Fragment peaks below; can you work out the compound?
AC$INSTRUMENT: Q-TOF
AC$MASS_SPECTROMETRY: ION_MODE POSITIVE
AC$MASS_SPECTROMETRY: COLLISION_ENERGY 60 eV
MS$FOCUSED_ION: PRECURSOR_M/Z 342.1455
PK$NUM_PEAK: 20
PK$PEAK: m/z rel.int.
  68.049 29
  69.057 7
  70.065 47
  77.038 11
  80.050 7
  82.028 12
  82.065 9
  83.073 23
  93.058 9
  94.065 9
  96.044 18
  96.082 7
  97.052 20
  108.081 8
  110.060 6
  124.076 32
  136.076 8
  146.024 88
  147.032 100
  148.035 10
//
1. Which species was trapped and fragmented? [M+H]+
2. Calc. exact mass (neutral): 341.1376
3. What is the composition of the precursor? C18H20N3O4+
4. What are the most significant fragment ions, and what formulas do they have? 147.032 C8H5NO2+; 146.024 C8H4NO2+; 124.076 C7H10NO+; 97.052 C5H7NO+; 96.044 C5H6NO+; 83.073 C5H9N+; 70.065 C4H8N+; 68.049 C4H6N+
5. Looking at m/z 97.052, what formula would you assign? C5H7NO+
6. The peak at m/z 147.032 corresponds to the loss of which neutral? C10H15N2O2
7. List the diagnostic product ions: 77.038 = phenyl; 70.065 = pyrrolinium (proline/pyrrolidine immonium)
8. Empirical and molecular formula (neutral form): C18H19N3O4
9. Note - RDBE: 11
10. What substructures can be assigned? amide, methoxy, nitrile, benzene ring, pyrrolidine
11. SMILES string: COc1cc(C#N)ccc1OCC(=O)N1CCCC1c1cc(C)no1
12. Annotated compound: 3-methoxy-4-{2-[2-(3-methyl-1,2-oxazol-5-yl)pyrrolidin-1-yl]-2-oxoethoxy}benzonitrile
